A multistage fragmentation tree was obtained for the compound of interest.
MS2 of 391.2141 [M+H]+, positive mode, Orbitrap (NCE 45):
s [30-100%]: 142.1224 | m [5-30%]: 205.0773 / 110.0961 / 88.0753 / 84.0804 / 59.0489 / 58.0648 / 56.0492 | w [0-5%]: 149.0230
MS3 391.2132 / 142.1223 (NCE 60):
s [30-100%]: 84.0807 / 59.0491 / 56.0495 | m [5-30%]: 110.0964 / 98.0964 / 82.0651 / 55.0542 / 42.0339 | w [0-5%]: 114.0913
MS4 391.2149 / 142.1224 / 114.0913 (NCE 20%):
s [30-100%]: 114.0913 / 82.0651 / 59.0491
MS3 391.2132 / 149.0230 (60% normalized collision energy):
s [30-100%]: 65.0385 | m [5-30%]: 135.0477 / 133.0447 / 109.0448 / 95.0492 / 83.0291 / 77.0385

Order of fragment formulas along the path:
C20H28FN4O3+, minus C12H12FN3O2 gives C8H16NO+, minus C2H4 gives C6H12NO+
1. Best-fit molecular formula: C20H27FN4O3
2. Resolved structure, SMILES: COCCN1CCCC1CNC(=O)CCc1nc(-c2ccc(C)c(F)c2)no1
